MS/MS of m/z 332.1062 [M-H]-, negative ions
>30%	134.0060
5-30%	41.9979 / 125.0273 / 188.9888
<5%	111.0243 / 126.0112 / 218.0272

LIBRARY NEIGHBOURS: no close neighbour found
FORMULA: C16H19N3O3S
FRAGMENTS: 134.0060 C7H4NS-; 41.9979 CNO-
DIAGNOSTIC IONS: 41.9979 = cyanate
GROUPS: amide, methoxy, carbamate, benzene ring, piperidine, thiazole
SMILES: COC(=O)N1CCC(CNC(=O)c2ccc3ncsc3c2)CC1
INSTRUMENT: Orbitrap ID-X
COLLISION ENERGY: NCE 60
